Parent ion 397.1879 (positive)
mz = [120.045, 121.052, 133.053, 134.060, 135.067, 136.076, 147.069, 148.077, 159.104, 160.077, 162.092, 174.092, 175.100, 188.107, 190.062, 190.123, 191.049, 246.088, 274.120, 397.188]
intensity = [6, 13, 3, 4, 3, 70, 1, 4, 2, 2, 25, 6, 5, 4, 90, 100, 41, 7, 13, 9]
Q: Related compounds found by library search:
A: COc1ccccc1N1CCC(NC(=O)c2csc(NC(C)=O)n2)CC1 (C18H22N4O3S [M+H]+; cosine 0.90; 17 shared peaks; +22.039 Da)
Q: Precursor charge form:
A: [M+H]+
Q: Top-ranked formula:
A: C21H24N4O4
Q: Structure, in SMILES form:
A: COc1ccccc1N1CCC(NC(=O)c2c(C)oc3ncn(C)c(=O)c23)CC1
Q: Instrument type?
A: Bruker timsTOF Pro 2
Q: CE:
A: 40 eV
Q: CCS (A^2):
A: 195.0
